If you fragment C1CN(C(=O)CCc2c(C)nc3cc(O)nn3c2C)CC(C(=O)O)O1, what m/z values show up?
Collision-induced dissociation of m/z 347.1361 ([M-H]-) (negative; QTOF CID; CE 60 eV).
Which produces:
#1 259.1165 (0.08)
#2 143.0605 (0.05)
#3 135.0555 (0.09)
#4 130.0508 (1.00)
